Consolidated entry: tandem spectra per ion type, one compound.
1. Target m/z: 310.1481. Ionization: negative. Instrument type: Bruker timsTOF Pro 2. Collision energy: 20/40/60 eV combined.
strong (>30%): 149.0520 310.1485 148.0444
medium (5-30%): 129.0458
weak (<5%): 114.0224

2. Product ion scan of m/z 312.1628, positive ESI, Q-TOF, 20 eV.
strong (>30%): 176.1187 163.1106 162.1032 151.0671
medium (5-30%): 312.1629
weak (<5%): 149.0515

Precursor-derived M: 311.1554 from 310.1481 as [M-H]-, 311.1555 from 312.1628 as [M+H]+.
FORMULA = C17H18FN5
FRAGMENTS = from the [M+H]+ precursor, 176.1187 C10H14N3+; 163.1106 C9H13N3+; 162.1032 C9H12N3+; 151.0671 C8H8FN2+
SMILES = c12cnc(CC)nc1CN(Cc1nc3c(F)cccc3[nH]1)CC2
